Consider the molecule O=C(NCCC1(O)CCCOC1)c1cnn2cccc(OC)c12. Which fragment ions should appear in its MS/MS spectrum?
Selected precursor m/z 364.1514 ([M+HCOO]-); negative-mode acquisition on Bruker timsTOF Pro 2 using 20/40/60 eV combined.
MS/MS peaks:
132.0327[10]
147.0560[8]
304.1314[100]
318.1451[32]
319.1536[3]
